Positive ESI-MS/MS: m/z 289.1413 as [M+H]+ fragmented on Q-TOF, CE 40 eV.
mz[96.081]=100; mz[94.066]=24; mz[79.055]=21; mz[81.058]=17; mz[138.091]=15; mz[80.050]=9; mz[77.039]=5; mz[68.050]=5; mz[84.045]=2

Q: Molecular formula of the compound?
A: C13H16N6O2
Q: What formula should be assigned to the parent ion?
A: C13H17N6O2+
Q: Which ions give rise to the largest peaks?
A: 138.091 C8H12NO+; 96.081 C6H10N+; 94.066 C6H8N+; 81.058 C5H7N+; 80.050 C5H6N+
Q: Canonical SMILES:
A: Cn1nnc2c(=O)n(Cc3ncc(C(C)(C)C)o3)cnc21
